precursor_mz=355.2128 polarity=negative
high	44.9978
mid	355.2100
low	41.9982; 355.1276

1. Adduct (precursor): [M+HCOO]-
2. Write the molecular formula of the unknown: C18H30O4
3. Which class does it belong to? Prenol lipids / Sesquiterpenoids
4. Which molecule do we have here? Sterebin A
5. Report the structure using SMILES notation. CC(=O)C=CC1C(C)(O)C(O)C(O)C2C(C)(C)CCCC21C
6. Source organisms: Stevia rebaudiana
7. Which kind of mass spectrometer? Orbitrap ID-X
8. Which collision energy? merged NCE 15/20/60
